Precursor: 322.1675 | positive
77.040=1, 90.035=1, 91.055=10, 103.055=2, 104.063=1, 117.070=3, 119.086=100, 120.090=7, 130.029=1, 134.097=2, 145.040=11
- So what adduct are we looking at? [M+H]+
- Which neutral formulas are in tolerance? C18H19N5O (+3.9 ppm), C13H25FN3O3P (-4.8 ppm), C15H29ClNO2P (-6.9 ppm), C15H25F2NO2S (+8.8 ppm); 24 CHNOPSFCl formulas within 10 ppm
- Formula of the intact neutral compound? C18H19N5O
- Moieties: amide, benzene ring
- Please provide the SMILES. Cc1ccc(CN(C)C(=O)c2ccc(-c3nnn[nH]3)cc2)c(C)c1
- Instrument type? Bruker timsTOF Pro 2
- Energy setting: 40 eV
